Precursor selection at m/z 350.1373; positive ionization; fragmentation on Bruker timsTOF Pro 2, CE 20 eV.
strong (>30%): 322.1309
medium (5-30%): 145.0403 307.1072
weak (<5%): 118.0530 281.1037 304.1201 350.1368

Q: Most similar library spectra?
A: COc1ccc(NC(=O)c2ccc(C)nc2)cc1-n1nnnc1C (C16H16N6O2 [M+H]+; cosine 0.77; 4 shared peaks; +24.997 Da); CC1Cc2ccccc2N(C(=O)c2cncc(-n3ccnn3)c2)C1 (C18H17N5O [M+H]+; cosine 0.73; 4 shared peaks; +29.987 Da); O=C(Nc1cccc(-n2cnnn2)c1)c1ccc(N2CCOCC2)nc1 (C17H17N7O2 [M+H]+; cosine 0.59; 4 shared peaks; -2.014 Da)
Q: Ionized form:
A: [M+H]+
Q: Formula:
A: C17H15N7O2
Q: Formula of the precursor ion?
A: C17H16N7O2+
Q: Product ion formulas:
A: 145.0403 C8H5N2O+
Q: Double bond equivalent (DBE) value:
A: 14
Q: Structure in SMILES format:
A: COc1ccc(NC(=O)c2ccc3nccn3c2)cc1-n1nnnc1C
